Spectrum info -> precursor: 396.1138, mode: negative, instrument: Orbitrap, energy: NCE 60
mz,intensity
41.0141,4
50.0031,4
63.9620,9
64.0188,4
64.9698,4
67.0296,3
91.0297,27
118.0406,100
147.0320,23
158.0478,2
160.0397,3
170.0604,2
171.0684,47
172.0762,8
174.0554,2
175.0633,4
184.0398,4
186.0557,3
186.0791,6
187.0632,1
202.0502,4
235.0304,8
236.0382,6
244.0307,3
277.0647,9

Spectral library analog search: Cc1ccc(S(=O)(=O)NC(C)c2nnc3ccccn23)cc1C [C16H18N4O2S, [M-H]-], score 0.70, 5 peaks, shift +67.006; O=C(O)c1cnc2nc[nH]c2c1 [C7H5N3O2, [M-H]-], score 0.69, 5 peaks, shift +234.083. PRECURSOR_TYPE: [M-H]-. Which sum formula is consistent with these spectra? C19H19N5O3S. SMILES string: c1c(S(=O)(=O)NC(C)c2nnc3ccccn23)cc2c3c1CCCN3C(=O)C2.
